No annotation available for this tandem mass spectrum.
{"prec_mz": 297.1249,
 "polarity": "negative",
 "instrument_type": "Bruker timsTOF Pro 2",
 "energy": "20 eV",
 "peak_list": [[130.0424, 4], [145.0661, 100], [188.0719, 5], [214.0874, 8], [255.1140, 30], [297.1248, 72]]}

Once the [M-H]- adduct is accounted for, M = 297.1249 + 1.0073 = 298.1322 Da.
Within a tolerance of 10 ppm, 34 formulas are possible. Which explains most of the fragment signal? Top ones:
C9H20ClFN6O2 +0.5 ppm, 94%
C8H20FN6O3P +1.1 ppm, 100%
C17H18N2O3 +1.5 ppm, 100%
C11H19N6O2P +4.9 ppm, 100%
C10H15FN8O2 +6.6 ppm, 100%
Candidate C17H18N2O3 preferred (+1.5 ppm, RDBE 10); candidates such as C11H19N6O2P achieve the same coverage only with more heteroatom kinds.
Annotated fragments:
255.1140 C15H15N2O2-, loss of C2H2O
188.0719 C11H10NO2-, loss of C6H7NO
145.0661 C10H9O-, loss of C7H8N2O2
130.0424 C9H6O-, loss of C8H11N2O2
Annotation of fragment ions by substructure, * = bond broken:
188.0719 *NC(=O)c1coc2ccc(CC)cc12
145.0661 *c1coc2ccc(CC)cc12
130.0424 *Cc1ccc2occ(*)c2c1
Record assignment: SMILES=CCc1ccc2occ(C(=O)NCc3oc(C)nc3C)c2c1; formula=C17H18N2O3
